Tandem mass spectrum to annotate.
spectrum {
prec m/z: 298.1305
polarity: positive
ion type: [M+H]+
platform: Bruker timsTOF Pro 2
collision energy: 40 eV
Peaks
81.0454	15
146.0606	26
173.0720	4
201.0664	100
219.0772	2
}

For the [M+H]+ case the neutral comes to 298.1305 - 1.0073 = 297.1232 Da.
Accurate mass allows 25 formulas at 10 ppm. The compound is C15H15N5O2 (+2.2 ppm, 11 rings plus double bonds).
Product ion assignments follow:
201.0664 C11H9N2O2+, loss of C4H7N3
173.0720 C10H9N2O+, loss of C5H7N3O
81.0454 C4H5N2+, loss of C11H11N3O2
Annotated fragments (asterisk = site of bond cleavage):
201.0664 *C(=O)c1cc(-c2ccc(OC)cc2)n[nH]1
173.0720 *c1cc(-c2ccc(OC)cc2)n[nH]1
81.0454 *Cc1ncc[nH]1
This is N-[(1H-imidazol-2-yl)methyl]-3-(4-methoxyphenyl)-1H-pyrazole-5-carboxamide (C15H15N5O2): COc1ccc(-c2cc(C(=O)NCc3ncc[nH]3)[nH]n2)cc1
